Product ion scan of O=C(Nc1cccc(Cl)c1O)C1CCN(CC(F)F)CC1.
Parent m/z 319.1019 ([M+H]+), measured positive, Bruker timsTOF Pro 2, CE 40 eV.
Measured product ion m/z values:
176.088, int 100 C8H12F2NO+ / 148.094, int 69 C7H12F2N+ / 158.078, int 31 C8H10F2N+ / 118.064, int 27 C8H8N+ / 148.098, int 23 / 158.083, int 18 / 67.053, int 16 C5H7+ / 108.082, int 16
